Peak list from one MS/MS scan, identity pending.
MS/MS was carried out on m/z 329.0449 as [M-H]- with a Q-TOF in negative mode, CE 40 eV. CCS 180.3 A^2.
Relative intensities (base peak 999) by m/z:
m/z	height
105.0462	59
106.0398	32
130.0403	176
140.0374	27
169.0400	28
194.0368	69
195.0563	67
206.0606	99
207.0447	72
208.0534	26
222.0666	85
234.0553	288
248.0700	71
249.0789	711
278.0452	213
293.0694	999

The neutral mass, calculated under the [M-H]- assumption, is 329.0449 + 1.0073 = 330.0522 Da.
Of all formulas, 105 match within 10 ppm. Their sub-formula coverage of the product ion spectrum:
C15H11ClN4O3 +0.6 ppm, 93%
C11H15ClF3N2O2P +3.0 ppm, 92%
C9H12ClN8O2P +3.8 ppm, 93%
Candidate C15H11ClN4O3 preferred (+0.6 ppm, RDBE 12); candidates such as C9H12ClN8O2P achieve the same coverage only with more heteroatom kinds.
Given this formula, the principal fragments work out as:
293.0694 C15H9N4O3-, loss of hydrogen chloride (ClH)
278.0452 C14H6N4O3-, loss of CH4Cl
249.0789 C14H9N4O-, loss of CHClO2
248.0700 C14H8N4O-, loss of CH2ClO2
105.0462 C6H5N2-, loss of C9H5ClN2O3
Fragment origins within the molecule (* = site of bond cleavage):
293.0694 *C(=Cc1cn(C)cn1)c1nc2cc(C(=O)O)ccc2c(=O)[nH]1
278.0452 *C(=Cc1cn(*)cn1)c1nc2cc(C(=O)O)ccc2c(=O)[nH]1
249.0789 *C(=Cc1cn(C)cn1)c1nc2cc(*)ccc2c(=O)[nH]1
248.0700 *C(=Cc1cn(C)cn1)c1nc2cc(*)ccc2c(=O)[nH]1
The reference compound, Cn1cnc(C=C(Cl)c2nc3cc(C(=O)O)ccc3c(=O)[nH]2)c1, has the formula C15H11ClN4O3.
